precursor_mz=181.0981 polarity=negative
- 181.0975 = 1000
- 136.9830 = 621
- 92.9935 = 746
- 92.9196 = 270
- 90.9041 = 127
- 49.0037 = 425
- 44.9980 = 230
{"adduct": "[M-H]-", "formula": "C9H14N2O2", "fragments": "44.9980 CHO2-", "groups": "carboxylic acid, pyrazole", "smiles": "Cc1cnn(C(C(=O)O)C(C)C)c1", "instrument": "Orbitrap ID-X, MSn scans merged into one pseudo-MS2", "collision_energy": "stepped or merged NCE 20/30/40/60"}
